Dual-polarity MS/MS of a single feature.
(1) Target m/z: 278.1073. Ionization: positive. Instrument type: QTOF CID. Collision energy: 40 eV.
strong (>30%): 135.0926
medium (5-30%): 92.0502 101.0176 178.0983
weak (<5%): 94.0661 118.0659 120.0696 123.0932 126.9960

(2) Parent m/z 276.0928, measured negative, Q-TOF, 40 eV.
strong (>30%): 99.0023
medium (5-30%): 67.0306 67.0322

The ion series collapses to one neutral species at 277.1000 from 278.1073 as [M+H]+; 277.1001 from 276.0928 as [M-H]-.
formula	C12H15N5OS
fragments	from the [M-H]- precursor, 99.0023 C3H3N2S-
name	1-{[2-(dimethylamino)pyridin-3-yl]methyl}-3-(1,3-thiazol-2-yl)urea
smiles	CN(C)c1ncccc1CNC(=O)Nc1nccs1
